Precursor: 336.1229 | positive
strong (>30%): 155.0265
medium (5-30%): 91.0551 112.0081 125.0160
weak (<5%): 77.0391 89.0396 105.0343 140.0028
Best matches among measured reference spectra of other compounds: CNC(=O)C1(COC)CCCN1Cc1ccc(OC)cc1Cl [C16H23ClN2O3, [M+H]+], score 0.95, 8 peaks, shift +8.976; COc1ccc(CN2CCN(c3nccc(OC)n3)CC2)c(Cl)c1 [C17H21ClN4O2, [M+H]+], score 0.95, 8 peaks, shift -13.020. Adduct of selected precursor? [M+H]+. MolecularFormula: C15H18ClN5O2. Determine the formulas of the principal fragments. 155.0265 C8H8ClO+; 125.0160 C7H6Cl+; 112.0081 C6H5Cl+; 105.0343 C7H5O+; 91.0551 C7H7+. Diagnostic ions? 125.0160 = chlorobenzyl, 91.0551 = benzyl/tropylium, 77.0391 = phenyl. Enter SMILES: COc1ccc(CN2CCC(n3cc(C(N)=O)nn3)C2)c(Cl)c1. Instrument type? Bruker timsTOF Pro 2. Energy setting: 60 eV. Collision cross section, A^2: 181.5.
